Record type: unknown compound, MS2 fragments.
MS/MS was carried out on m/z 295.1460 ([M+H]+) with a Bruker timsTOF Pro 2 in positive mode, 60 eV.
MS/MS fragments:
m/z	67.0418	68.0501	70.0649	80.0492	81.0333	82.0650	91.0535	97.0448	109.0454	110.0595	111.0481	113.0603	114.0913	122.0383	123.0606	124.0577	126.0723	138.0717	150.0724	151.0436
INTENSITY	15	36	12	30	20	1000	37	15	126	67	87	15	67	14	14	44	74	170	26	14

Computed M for [M+H]+: 295.1460 - 1.0073 = 294.1387
Got 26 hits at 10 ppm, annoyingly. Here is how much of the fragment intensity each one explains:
C8H19FN8OS +0.2 ppm, 99%
C15H19FN2O3 +2.6 ppm, 100%
C13H16F2N6 -5.9 ppm, 98%
C9H20FN6O2P +6.1 ppm, 99%
C8H16F2N8O2 +7.8 ppm, 100%
While C15H19FN2O3 and C8H16F2N8O2 explain an equal share of the peaks, the assignment goes to C15H19FN2O3 (+2.6 ppm, RDBE 7).
Reading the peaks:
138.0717 C8H9FN+, loss of C7H11NO3
126.0723 C7H9FN+, loss of C8H11NO3
114.0913 C6H12NO+, loss of C9H8FNO2
111.0481 C6H6FN+, loss of C9H14NO3
110.0595 C6H8NO+, loss of C9H12FNO2
109.0454 C7H6F+, loss of C8H14N2O3; fluorobenzyl
82.0650 C5H8N+, loss of C10H12FNO3
Which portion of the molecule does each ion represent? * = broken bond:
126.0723 *Nc1ccc(C)c(F)c1
111.0481 *Nc1ccc(*)c(F)c1
109.0454 *c1ccc(C)c(F)c1
82.0650 *CNC1(*)CCC1
Taken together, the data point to C1CCC1(NCC(=O)Nc1ccc(C)c(F)c1)C(=O)OC (C15H19FN2O3).
